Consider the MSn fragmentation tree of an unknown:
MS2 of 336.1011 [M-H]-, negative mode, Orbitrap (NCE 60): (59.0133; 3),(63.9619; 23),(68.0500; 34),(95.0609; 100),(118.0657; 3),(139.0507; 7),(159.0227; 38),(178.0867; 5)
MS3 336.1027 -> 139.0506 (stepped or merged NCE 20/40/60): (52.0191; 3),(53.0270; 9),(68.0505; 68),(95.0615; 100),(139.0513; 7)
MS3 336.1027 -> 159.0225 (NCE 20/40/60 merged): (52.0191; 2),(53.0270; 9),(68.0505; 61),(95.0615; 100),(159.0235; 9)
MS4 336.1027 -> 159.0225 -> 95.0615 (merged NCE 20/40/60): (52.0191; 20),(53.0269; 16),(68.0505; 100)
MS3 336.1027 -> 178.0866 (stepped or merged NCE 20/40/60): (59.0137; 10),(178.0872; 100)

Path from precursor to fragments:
C15H18N3O4S- -(C10H11NO2)-> C5H7N2O2S- -(O2S)-> C5H7N2-
C15H18N3O4S- -(C5H6N2O2S)-> C10H12NO2-
{"formula": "C15H19N3O4S", "smiles": "Cc1cnn(C)c1S(=O)(=O)Nc1ccc(CCCC(=O)O)cc1"}
